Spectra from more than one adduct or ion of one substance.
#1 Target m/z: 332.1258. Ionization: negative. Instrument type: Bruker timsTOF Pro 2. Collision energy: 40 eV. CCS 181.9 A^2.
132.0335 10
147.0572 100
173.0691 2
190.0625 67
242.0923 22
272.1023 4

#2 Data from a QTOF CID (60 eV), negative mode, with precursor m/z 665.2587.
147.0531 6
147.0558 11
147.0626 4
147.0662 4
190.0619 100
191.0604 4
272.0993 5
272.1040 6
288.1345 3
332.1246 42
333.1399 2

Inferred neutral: 333.1331 from 332.1258 as [M-H]-; 333.1330 from 665.2587 as [2M-H]-
FORMULA: C16H19N3O5
FRAGMENTS: from the [M-H]- precursor, 272.1023 C14H14N3O3-; 242.0923 C13H12N3O2-; 190.0625 C9H8N3O2-; 147.0572 C8H7N2O-; 132.0335 C7H4N2O-
SMILES: Cn1c(=O)[nH]c2ccc(C(=O)NC3(CC(=O)O)CCOCC3)cc21
